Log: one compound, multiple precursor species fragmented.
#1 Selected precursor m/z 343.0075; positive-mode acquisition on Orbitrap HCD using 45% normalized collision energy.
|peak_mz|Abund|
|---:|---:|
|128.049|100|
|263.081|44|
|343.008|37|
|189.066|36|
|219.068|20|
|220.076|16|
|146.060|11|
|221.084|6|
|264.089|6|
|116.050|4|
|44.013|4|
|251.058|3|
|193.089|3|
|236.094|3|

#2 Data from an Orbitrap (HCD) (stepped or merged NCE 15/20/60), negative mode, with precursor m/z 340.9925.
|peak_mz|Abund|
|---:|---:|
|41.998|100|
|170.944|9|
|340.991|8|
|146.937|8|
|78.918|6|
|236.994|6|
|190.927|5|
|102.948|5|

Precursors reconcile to 342.0002 from 343.0075 as [M+H]+; 341.9998 from 340.9925 as [M-H]-.
1. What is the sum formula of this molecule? C16H11BrN2O2
2. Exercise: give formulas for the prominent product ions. from the [M-H]- precursor, 170.944 C6H4BrO-, 78.918 Br-, 41.998 CNO-
3. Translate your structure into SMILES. NC(=O)c1cc(Oc2ccc(Br)cc2)nc2ccccc12
4. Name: 2-(4-bromophenoxy)quinoline-4-carboxamide
